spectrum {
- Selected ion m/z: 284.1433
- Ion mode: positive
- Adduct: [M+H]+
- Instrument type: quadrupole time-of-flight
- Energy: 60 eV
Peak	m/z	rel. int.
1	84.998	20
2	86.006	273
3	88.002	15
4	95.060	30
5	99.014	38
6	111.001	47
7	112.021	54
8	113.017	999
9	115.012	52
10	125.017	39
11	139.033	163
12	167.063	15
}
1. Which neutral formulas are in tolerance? C13H21N3O2S (+2.0 ppm), C18H18FNO (-4.3 ppm), C15H22ClNO2 (+7.5 ppm); 20 CHNOPSFCl formulas within 10 ppm
2. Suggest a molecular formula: C13H21N3O2S
3. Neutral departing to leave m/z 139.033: C7H15NO2
4. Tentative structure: OCC1(NC2CCN(c3nccs3)CC2)CCOC1
